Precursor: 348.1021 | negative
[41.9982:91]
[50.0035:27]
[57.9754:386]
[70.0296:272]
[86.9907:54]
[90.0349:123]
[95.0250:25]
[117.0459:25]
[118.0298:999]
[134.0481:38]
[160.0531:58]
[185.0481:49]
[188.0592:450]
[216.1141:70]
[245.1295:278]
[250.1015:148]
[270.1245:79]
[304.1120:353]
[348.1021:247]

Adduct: [M-H]-
Formula: C16H19N3O4S
Diagnostic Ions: 41.9982 = cyanate
Rdbe: 9
Smiles: CCCCOc1ccc(C=NNC2=NC(=O)C(CC(=O)O)S2)cc1
Instrument: Orbitrap ID-X, MSn scans merged into one pseudo-MS2
Collision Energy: merged NCE 20/30/40/60
